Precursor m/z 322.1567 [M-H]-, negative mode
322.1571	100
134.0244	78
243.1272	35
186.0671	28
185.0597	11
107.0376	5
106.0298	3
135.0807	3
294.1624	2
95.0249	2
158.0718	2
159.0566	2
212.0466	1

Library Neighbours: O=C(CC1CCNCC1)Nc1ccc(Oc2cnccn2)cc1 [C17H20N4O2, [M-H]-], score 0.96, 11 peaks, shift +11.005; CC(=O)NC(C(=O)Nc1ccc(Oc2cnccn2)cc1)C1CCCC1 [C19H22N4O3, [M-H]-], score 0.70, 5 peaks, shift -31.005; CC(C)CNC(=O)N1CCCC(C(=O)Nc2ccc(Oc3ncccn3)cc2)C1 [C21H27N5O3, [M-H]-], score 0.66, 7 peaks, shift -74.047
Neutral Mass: 323.1634
Formula: C19H21N3O2
Fragments: 243.1272 C15H17NO2-; 186.0671 C10H8N3O-; 134.0244 C7H4NO2-; 107.0376 C6H5NO-; 106.0298 C6H4NO-
Smiles: O=C(CC1CC2CCC1C2)Nc1ccc(Oc2cnccn2)cc1
Instrument: Bruker timsTOF Pro 2
Collision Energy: 40 eV
Ccs: 189.1
